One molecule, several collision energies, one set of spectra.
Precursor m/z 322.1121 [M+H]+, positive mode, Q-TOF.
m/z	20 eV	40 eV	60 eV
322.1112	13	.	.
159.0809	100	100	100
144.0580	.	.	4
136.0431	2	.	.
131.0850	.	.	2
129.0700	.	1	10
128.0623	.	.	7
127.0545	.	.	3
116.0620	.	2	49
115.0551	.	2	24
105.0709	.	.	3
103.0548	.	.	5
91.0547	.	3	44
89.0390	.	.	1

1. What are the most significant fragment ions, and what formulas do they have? 159.0809 C11H11O+; 129.0700 C10H9+; 116.0620 C9H8+; 115.0551 C9H7+
2. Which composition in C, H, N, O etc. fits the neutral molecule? C16H19NO4S
3. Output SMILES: Cc1cc(C)c2c(CC(=O)NC3CCS(=O)(=O)C3)coc2c1
